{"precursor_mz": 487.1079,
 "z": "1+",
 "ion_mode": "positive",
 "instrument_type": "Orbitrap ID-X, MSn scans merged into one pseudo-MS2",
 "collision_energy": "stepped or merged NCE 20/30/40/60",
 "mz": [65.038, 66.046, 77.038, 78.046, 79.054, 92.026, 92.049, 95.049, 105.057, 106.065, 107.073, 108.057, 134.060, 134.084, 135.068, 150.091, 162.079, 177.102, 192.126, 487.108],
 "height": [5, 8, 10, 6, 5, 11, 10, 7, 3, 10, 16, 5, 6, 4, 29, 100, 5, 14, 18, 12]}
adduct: [M+H]+
formula: C20H21F3N4O3S2
fragments: 192.126 C11H16N2O+; 177.102 C10H13N2O+; 150.091 C9H12NO+
diagnostic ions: 77.038 = phenyl
smiles: COc1cccc(N2CCN(S(=O)(=O)c3cc(-c4cc(C(F)(F)F)[nH]n4)sc3C)CC2)c1
name: 1-(3-METHOXYPHENYL)-4-({2-METHYL-5-[5-(TRIFLUOROMETHYL)-1H-PYRAZOL-3-YL]THIOPHEN-3-YL}SULFONYL)PIPERAZINE
